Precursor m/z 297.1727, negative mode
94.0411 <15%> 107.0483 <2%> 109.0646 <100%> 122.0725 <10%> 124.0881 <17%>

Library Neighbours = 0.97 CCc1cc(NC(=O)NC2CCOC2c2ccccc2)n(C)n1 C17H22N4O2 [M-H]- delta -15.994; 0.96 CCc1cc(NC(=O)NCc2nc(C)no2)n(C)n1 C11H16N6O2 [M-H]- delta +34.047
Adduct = [M-H]-
Formula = C17H22N4O
Smiles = CCc1cc(NC(=O)NC2(C)Cc3ccccc3C2)n(C)n1
Instrument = Bruker timsTOF Pro 2
Collision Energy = 60 eV
Ccs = 182.8
